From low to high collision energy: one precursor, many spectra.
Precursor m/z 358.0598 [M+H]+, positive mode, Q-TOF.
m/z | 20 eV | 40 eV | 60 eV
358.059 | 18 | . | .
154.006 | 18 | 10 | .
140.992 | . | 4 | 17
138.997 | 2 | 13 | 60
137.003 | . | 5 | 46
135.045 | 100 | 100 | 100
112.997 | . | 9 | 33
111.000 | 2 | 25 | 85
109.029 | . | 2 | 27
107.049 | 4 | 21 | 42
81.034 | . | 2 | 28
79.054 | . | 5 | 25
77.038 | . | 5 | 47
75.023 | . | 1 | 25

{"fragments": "135.045 C8H7O2+; 111.000 C6H4Cl+; 109.029 C6H5O2+; 107.049 C7H7O+; 81.034 C5H5O+; 79.054 C6H7+; 77.038 C6H5+; 75.023 C6H3+", "formula": "C17H12ClN3O4", "smiles": "O=C(Nc1nonc1-c1ccc(Cl)cc1)C1COc2ccccc2O1"}
